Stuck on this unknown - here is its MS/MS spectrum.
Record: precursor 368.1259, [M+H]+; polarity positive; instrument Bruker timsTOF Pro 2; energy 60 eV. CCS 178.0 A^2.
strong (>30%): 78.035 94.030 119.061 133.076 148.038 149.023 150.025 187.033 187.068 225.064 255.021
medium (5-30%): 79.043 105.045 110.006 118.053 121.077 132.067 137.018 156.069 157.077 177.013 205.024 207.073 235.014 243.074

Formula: C14H20F3N3O3S
Smiles: CC(C)NS(=O)(=O)c1cccnc1N1CCC(O)(C(F)(F)F)CC1
